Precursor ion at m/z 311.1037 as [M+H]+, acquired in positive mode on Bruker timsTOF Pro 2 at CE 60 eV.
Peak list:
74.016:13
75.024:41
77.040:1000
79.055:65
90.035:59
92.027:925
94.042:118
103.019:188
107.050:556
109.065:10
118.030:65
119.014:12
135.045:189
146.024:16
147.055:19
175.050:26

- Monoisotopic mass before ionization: 310.0954
- Assign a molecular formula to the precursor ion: C17H15N2O4+
- For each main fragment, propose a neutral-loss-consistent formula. 135.045 C8H7O2+, 107.050 C7H7O+, 103.019 C7H3O+, 92.027 C6H4O+, 77.040 C6H5+
- What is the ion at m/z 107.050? C7H7O+
- If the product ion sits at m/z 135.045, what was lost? C9H8N2O2
- Informative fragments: 135.045 = methylenedioxybenzyl or methoxybenzoyl; 77.040 = phenyl
- State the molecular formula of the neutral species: C17H14N2O4
- What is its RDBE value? 12
- Moieties: amide; imide; methoxy; benzene ring
- Translate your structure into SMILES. COc1cccc(C(=O)Nc2ccc3c(c2)C(=O)N(C)C3=O)c1
